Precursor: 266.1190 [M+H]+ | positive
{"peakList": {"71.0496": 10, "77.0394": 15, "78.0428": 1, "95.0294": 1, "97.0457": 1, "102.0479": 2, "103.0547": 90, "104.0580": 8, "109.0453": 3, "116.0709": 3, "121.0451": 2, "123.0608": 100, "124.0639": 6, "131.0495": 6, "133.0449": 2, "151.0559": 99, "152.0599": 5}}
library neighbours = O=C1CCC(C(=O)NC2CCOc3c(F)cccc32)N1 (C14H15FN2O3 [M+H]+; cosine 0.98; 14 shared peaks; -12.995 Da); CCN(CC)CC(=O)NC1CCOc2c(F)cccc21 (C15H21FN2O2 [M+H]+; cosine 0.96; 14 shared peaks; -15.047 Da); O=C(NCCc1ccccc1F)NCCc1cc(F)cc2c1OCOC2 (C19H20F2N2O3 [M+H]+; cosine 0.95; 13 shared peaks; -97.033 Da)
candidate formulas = C14H16FNO3 (+1.1 ppm), C11H21Cl2N3 (+1.8 ppm), C12H18F3NS (+2.0 ppm), C9H17ClFN5O (+4.4 ppm), C7H19N7S2 (-9.9 ppm); 17 CHNOPSFCl formulas within 10 ppm
formula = C14H16FNO3
fragments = 151.0559 C9H8FO+, 131.0495 C9H7O+, 123.0608 C8H8F+, 116.0709 C5H10NO2+, 103.0547 C8H7+, 71.0496 C4H7O+
diagnostic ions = 109.0453 = fluorobenzyl
groups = amide, benzene ring, aryl fluoride
smiles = O=C(NC1CCOc2c(F)cccc21)C1CCCO1
instrument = Bruker timsTOF Pro 2
collision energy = 40 eV
ccs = 155.9
